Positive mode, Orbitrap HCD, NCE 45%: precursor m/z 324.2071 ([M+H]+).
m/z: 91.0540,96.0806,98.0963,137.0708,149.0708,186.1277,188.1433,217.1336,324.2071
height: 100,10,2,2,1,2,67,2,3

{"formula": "C20H25N3O", "smiles": "c1(CN2CCC(Cn3nc(C4CC4)ccc3=O)CC2)ccccc1"}
